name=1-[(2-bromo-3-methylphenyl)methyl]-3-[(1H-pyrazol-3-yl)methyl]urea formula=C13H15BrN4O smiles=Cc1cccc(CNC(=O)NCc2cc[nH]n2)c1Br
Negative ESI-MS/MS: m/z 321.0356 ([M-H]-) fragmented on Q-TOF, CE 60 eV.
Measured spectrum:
MZ=67.0321|INT=8 [C3H3N2-]
MZ=78.9191|INT=16 [Br-]
MZ=80.0391|INT=11 [C4H4N2-]
MZ=96.0577|INT=100 [C4H6N3-]
CCS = 166.2
